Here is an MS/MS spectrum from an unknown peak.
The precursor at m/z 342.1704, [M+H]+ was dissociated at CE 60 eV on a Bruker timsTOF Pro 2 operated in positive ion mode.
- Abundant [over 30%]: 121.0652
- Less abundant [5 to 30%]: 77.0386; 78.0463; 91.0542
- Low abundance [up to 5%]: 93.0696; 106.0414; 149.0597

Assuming [M+H]+, what neutral mass results? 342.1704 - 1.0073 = 341.1631 Da.
Elemental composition C20H23NO4 (+1.2 ppm, RDBE 10), picked from 41 formulas within 10 ppm.
Assigned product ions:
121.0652 C8H9O+, loss of C12H15NO3; methoxybenzyl
106.0414 C7H6O+, loss of C13H18NO3
91.0542 C7H7+, loss of C13H17NO4; benzyl/tropylium
78.0463 C6H6+, loss of C14H18NO4
77.0386 C6H5+, loss of C14H19NO4; phenyl
Each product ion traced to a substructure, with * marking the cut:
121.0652 *Cc1ccc(OC)cc1
106.0414 *c1ccc(OC)cc1
91.0542 *Cc1ccc(*)cc1
78.0463 *c1ccc(*)cc1
Structure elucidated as C1COc2cc(CC(=O)N(CC)Cc3ccc(OC)cc3)ccc2O1; its formula is C20H23NO4.
